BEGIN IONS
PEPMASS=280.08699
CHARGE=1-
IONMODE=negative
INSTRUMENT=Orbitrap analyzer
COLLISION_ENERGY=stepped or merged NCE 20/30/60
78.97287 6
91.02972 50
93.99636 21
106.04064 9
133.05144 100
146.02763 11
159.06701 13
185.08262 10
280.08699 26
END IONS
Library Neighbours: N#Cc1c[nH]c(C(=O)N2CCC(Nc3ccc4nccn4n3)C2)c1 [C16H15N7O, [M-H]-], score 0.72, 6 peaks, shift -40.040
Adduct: [M-H]-
Formula: C11H15N5O2S
Fragments: 185.08262 C10H9N4-, 159.06701 C8H7N4-, 146.02763 C5H8NO2S-, 133.05144 C6H5N4-, 93.99636 CH4NO2S-, 78.97287 HNO2S-
Smiles: CS(=O)(=O)NC1CC(Nc2ncnc3[nH]ccc23)C1
